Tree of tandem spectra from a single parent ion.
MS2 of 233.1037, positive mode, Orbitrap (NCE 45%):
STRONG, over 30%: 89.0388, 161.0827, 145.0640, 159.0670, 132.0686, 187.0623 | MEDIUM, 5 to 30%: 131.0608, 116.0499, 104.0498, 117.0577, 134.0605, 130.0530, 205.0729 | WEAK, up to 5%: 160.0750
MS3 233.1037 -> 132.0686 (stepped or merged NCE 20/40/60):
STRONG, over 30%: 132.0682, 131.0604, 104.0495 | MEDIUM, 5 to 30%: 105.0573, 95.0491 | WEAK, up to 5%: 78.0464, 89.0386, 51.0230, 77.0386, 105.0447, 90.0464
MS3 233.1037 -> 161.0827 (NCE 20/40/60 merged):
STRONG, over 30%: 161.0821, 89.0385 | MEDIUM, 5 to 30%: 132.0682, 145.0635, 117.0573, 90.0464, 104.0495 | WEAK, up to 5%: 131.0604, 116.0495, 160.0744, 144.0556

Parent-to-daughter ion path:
C11H13N4O2+ -(C3H4O2)-> C8H9N4+
1. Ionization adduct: [M+H]+
2. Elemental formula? C11H12N4O2
3. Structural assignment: CCOC(=O)NNc1nncc2ccccc12
4. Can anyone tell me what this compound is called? todralazine
